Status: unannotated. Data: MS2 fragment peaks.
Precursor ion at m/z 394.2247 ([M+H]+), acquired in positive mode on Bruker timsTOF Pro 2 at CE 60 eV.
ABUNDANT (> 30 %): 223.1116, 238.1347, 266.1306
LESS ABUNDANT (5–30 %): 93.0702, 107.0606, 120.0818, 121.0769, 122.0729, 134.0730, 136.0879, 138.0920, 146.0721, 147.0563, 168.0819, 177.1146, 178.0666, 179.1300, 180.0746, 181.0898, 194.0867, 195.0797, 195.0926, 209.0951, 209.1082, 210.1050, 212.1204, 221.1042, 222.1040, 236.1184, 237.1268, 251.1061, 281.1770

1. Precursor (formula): C22H28N5O2+
2. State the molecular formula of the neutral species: C22H27N5O2
3. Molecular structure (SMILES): Cc1ccccc1C(N)C(=O)Nc1ccc(N2CCN(C(=O)C3CC3)CC2)nc1
4. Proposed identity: 2-amino-N-[6-(4-cyclopropanecarbonylpiperazin-1-yl)pyridin-3-yl]-2-(2-methylphenyl)acetamide
